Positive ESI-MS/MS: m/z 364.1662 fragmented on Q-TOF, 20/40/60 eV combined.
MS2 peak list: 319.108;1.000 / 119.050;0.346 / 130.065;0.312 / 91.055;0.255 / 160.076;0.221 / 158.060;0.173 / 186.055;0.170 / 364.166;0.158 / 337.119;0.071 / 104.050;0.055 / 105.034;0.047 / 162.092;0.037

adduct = [M+H]+
formula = C21H21N3O3
groups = amide; benzene ring
smiles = CCNC(=O)c1cccc(CNC(=O)c2oc(-c3ccccc3)nc2C)c1
name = N-{[3-(ethylcarbamoyl)phenyl]methyl}-4-methyl-2-phenyl-1,3-oxazole-5-carboxamide
